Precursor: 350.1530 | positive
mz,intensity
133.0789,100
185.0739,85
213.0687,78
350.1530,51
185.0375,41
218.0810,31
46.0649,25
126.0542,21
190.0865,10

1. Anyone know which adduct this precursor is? [M+H]+
2. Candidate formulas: C17H23N3O3S (-0.8 ppm), C12H24ClN7OS (+1.6 ppm), C12H23F4N3O2S (+2.9 ppm); 32 CHNOPSFCl formulas within 5 ppm
3. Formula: C17H23N3O3S
4. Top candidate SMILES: CCN=C1SC(C(=O)Nc2cccc(OCC)c2)CC(=O)N1CC
5. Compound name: N-(3-ethoxyphenyl)-3-ethyl-2-(ethylimino)-4-oxo-1,3-thiazinane-6-carboxamide
6. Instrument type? Orbitrap ID-X
7. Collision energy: 30% (normalized)
